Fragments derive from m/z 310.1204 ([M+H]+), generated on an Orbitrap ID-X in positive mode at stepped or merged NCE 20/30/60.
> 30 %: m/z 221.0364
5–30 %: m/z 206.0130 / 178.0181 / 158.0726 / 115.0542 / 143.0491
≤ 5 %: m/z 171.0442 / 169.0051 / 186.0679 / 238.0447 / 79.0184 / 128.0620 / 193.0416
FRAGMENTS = 221.0364 C12H10ClO2+; 206.0130 C11H7ClO2+; 178.0181 C10H7ClO+
FORMULA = C16H20ClNO3
RDBE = 7
SMILES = CCC(CO)NCc1ccc(-c2ccc(OC)c(Cl)c2)o1
